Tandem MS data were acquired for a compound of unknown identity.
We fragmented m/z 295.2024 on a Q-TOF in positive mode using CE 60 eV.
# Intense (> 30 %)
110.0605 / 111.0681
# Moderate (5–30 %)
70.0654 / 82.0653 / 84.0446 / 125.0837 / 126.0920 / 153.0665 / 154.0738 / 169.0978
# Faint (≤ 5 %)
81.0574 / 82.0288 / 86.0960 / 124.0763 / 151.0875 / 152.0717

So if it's [M+H]+, the molecule itself is 295.2024 - 1.0073 = 294.1951 Da.
Formula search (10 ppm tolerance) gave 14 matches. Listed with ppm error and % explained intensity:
C9H26N8OS +0.3 ppm, 54%
C16H26N2O3 +2.7 ppm, 100%
C10H27N6O2P +6.2 ppm, 47%
C9H23FN8O2 +7.9 ppm, 50%
C11H24F2N6O -9.7 ppm, 47%
In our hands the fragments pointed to C16H26N2O3: +2.7 ppm, RDBE 5.
Going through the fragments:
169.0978 C8H13N2O2+, loss of C8H14O
154.0738 C7H10N2O2+, loss of C9H17O
153.0665 C7H9N2O2+, loss of C9H18O
126.0920 C7H12NO+, loss of C9H15NO2
125.0837 C7H11NO+, loss of C9H16NO2
111.0681 C6H9NO+, loss of C10H18NO2
110.0605 C6H8NO+, loss of C10H19NO2
84.0446 C4H6NO+, loss of C12H21NO2
82.0653 C5H8N+, loss of C11H19NO3
The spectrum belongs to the C16H26N2O3 compound CC1(C)OC(C)(C)CC1NC(=O)c1oc(C(C)C)nc1C.
